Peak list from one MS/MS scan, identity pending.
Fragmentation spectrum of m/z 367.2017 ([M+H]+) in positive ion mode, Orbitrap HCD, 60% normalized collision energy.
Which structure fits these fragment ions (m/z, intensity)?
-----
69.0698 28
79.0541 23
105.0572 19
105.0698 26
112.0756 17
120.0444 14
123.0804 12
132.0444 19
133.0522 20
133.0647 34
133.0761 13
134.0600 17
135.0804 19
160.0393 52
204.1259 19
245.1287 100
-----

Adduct [M+H]+ -> M = 367.2017 - 1.0073 = 366.1944 Da
5 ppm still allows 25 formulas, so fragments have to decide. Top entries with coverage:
C22H26N2O3 +0.2 ppm, 100%
C15H26N8OS -1.7 ppm, 88%
C19H27FN2O4 -2.9 ppm, 100%
C16H27N6O2P +3.0 ppm, 100%
C15H23FN8O2 +4.4 ppm, 100%
Result: C22H26N2O3 (+0.2 ppm, RDBE 11). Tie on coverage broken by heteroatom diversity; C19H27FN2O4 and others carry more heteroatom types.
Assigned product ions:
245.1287 C14H17N2O2+, loss of C8H10O
160.0393 C9H6NO2+, loss of C13H21NO
133.0647 C9H9O+, loss of C13H18N2O2
133.0522 C8H7NO+, loss of C14H20NO2
105.0698 C8H9+, loss of C14H18N2O3
79.0541 C6H7+, loss of C16H20N2O3
69.0698 C5H9+, loss of C17H18N2O3
Rough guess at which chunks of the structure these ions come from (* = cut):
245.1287 *CC(=O)Nc1cccc(C(=O)N2CCCCC2)c1
160.0393 *CC(=O)Nc1cccc(C(*)=O)c1
133.0647 *COc1cccc(CC)c1
133.0522 *CC(=O)Nc1cccc(*)c1
All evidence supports C22H26N2O3 with the connectivity CCc1cccc(OCC(=O)Nc2cccc(C(=O)N3CCCCC3)c2)c1.
